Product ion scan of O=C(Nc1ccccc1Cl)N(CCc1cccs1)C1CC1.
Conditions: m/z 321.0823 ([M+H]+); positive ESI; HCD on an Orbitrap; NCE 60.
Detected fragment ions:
m/z, abundance
44.9792, 3
67.0539, 10
70.0647, 19
78.0460, 2
95.0487, 7
105.0443, 3
111.0259, 100
126.0100, 3
